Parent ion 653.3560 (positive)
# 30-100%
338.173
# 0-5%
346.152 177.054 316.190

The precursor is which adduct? [2M+Na]+
Which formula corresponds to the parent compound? C19H25NO3
Precursor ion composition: C38H50N2NaO6+
Which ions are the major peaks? 338.173 C19H25NNaO3+
2D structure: O=C(O)C1CCC(C(=O)N2CCC(Cc3ccccc3)C2)CC1
Chemical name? (1r,4r)-4-(3-benzylpyrrolidine-1-carbonyl)cyclohexane-1-carboxylic acid
MS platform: Bruker timsTOF Pro 2
Which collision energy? stepped 20/40/60 eV
Collision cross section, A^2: 263.8
